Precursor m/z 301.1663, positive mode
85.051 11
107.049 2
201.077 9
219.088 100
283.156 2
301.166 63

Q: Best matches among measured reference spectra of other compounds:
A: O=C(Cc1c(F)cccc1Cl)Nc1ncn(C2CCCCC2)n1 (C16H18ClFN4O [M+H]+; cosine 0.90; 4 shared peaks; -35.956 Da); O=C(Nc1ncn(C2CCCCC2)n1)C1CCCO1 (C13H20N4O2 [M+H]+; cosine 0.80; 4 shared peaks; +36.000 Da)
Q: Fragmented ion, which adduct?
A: [M+H]+
Q: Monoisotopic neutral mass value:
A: 300.1586
Q: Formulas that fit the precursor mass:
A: C16H20N4O2 (+1.3 ppm), C10H26Cl2N6 (-1.9 ppm), C16H28OS2 (+2.9 ppm); 26 CHNOPSFCl formulas within 10 ppm
Q: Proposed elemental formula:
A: C16H20N4O2
Q: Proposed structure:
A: O=C(Cc1cccc(O)c1)Nc1ncn(C2CCCCC2)n1
Q: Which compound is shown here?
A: N-(1-cyclohexyl-1H-1,2,4-triazol-3-yl)-2-(3-hydroxyphenyl)acetamide
Q: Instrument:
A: Bruker timsTOF Pro 2
Q: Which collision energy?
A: 20 eV
Q: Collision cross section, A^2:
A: 178.3
